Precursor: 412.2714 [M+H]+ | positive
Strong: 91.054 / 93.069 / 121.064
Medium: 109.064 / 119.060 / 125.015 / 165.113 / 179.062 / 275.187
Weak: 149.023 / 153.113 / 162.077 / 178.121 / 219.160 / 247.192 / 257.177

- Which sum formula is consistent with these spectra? C23H33N5O2
- What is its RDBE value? 10
- What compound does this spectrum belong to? N-[(2-METHOXYPHENYL)METHYL]-3-{1-[6-(PROPYLAMINO)PYRIMIDIN-4-YL]PIPERIDIN-4-YL}PROPANAMIDE
- Enter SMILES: CCCNc1cc(N2CCC(CCC(=O)NCc3ccccc3OC)CC2)ncn1
- Which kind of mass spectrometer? Orbitrap ID-X
- CE: NCE 60
